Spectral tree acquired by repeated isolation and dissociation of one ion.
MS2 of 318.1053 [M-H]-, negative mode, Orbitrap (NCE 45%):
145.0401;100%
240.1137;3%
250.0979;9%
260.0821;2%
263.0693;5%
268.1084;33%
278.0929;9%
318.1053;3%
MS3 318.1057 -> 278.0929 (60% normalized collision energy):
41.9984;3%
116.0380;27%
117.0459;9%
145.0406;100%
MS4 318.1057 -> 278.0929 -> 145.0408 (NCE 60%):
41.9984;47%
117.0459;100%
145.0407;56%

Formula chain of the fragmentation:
C16H14F2N3O2- -(F2H2)-> C16H12N3O2- -(C8H7NO)-> C8H5N2O-
formula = C16H15F2N3O2
smiles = O=C(c1cc2ccncc2c(=O)[nH]1)N1CCC2(CC1)CC2(F)F
